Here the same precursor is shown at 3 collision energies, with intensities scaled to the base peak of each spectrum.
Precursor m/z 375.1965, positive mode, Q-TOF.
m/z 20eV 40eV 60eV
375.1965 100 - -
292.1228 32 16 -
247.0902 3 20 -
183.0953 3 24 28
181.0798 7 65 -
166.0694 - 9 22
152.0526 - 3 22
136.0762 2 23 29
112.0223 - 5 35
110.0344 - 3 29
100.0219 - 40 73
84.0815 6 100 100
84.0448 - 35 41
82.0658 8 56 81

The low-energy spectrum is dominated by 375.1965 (C18H27N6OS+), the high-energy spectrum by 84.0815 (C5H10N+).
ADDUCT: [M+H]+
FRAGMENTS: 292.1228 C13H18N5OS+; 183.0953 C9H15N2S+; 181.0798 C9H13N2S+; 166.0694 C9H12NS+; 152.0526 C8H10NS+; 112.0223 C5H6NS+; 110.0344 C4H4N3O+; 100.0219 C4H6NS+
FORMULA: C18H26N6OS
SMILES: Cc1csc(C2CCN(C(=O)c3nnn(C4CCNCC4)c3C)CC2)n1
